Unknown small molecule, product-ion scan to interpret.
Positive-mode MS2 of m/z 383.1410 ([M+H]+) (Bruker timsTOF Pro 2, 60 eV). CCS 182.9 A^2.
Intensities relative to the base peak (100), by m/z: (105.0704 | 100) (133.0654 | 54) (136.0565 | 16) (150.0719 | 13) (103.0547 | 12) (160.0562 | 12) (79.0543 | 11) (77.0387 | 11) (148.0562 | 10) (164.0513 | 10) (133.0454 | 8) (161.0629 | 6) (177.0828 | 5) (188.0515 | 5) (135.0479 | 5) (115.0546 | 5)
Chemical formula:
C21H19FN2O4
Substructure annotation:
carboxylic acid; amide; benzene ring; indole; aryl fluoride
SMILES:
O=C(O)C(Cc1c[nH]c2cc(F)ccc12)NC(=O)C1CCOc2ccccc21
